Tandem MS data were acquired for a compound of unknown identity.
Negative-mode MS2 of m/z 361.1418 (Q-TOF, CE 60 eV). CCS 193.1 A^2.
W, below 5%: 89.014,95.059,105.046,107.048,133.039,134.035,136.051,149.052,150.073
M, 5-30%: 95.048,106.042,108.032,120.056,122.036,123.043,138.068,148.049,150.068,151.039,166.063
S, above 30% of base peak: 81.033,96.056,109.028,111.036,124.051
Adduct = [M-H]-
Formula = C16H19FN6O3
Groups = aniline nitrogen, urea, pyridine, morpholine, aryl fluoride
Smiles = Cn1ccnc(NCC2CN(C(=O)Nc3ccncc3F)CCO2)c1=O
